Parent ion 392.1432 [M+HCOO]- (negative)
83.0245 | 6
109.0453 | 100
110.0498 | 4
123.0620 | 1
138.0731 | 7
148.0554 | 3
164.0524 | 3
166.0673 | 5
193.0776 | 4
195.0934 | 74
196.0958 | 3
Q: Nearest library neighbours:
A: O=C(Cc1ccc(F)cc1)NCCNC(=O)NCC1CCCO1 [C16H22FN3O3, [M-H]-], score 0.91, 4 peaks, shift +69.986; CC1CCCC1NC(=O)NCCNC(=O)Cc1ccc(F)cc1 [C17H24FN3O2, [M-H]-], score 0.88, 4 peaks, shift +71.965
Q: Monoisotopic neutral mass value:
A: 347.1445
Q: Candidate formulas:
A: C18H19F2N3O2 (+1.3 ppm), C16H27ClNO3P (+9.5 ppm), C10H20F3N5O5 (+9.6 ppm); 62 CHNOPSFCl formulas within 10 ppm
Q: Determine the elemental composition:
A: C18H19F2N3O2
Q: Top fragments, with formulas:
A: 195.0934 C10H12FN2O-; 166.0673 C9H9FNO-; 109.0453 C7H6F-; 83.0245 C3H3N2O-
Q: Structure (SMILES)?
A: Cc1cc(CNC(=O)CNC(=O)NCc2ccc(F)cc2)ccc1F
Q: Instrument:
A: Bruker timsTOF Pro 2
Q: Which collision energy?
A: 60 eV
Q: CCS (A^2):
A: 189.7
